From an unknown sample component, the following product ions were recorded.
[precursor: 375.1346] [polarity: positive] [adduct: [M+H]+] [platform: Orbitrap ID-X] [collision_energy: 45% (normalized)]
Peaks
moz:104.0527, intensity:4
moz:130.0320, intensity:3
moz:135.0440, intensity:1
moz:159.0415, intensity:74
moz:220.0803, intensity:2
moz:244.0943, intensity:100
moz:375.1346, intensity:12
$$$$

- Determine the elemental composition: C17H21F3N2O2S
- SMILES: O=C(C1CN(Cc2ccccc2C(F)(F)F)CCO1)N1CCSCC1
